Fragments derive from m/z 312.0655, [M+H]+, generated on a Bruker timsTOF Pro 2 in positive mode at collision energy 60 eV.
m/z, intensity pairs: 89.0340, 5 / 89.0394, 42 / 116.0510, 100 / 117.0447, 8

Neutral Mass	311.0576
Candidate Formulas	C12H13N3O5S (+2.0 ppm), C11H18ClNO5S (-3.9 ppm), C10H15FNO7P (+3.9 ppm), C8H17F3NO4PS (+4.6 ppm), C7H17ClF2N3O4P (-10.0 ppm); 65 CHNOPSFCl formulas within 10 ppm
Formula	C12H13N3O5S
Fragments	116.0510 C8H6N+, 89.0394 C7H5+
Groups	carboxylic acid; amide; nitrile; sulfonamide; benzene ring
Smiles	N#Cc1ccc(CS(=O)(=O)NCC(=O)NCC(=O)O)cc1
